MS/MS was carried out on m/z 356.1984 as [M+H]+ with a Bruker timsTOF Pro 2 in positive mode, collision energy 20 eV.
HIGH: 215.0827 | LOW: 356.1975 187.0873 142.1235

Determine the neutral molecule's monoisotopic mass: 355.1896. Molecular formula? C20H25N3O3. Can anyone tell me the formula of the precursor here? C20H26N3O3+. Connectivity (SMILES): c1cccc(-c2nnc(CCCC(=O)N3CCOC4CCCCC43)o2)c1.
